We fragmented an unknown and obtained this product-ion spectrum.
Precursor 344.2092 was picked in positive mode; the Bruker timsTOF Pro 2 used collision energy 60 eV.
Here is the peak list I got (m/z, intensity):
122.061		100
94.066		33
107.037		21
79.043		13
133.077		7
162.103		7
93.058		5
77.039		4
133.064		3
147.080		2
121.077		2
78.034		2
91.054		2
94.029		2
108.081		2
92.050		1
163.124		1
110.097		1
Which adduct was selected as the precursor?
[M+H]+
Anyone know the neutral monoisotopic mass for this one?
343.2008
Formula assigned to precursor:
C18H26N5O2+
Exercise: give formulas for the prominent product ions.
162.103 C9H12N3+, 133.077 C8H9N2+, 122.061 C7H8NO+, 94.066 C6H8N+, 93.058 C6H7N+, 79.043 C5H5N+, 77.039 C6H5+
m/z 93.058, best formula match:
C6H7N+
Which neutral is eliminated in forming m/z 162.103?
C9H14N2O2
Assigned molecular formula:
C18H25N5O2
double_bond_equivalents:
9
Moieties:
amide, methoxy, pyrrolidine
Best-matching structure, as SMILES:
[nH]1nc(COC)nc1C1CN(C(=O)c2cc[nH]c2CC)CC1C1CC1
Which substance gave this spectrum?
5-[(3R,4R)-4-cyclopropyl-1-(2-ethyl-1H-pyrrole-3-carbonyl)pyrrolidin-3-yl]-3-(methoxymethyl)-1H-1,2,4-triazole
